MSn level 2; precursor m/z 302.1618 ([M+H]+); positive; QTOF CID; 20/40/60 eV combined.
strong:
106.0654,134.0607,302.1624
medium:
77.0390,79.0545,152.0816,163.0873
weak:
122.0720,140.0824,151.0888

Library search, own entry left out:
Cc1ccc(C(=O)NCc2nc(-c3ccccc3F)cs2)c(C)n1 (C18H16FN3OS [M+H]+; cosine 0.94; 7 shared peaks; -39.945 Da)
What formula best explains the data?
C15H19N5O2
Note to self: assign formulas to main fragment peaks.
163.0873 C9H11N2O+; 152.0816 C7H10N3O+; 140.0824 C6H10N3O+; 134.0607 C8H8NO+; 122.0720 C6H8N3+; 106.0654 C7H8N+; 77.0390 C6H5+
Give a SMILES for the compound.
Cc1ccc(C(=O)NCC2CCOC2c2ncn[nH]2)c(C)n1
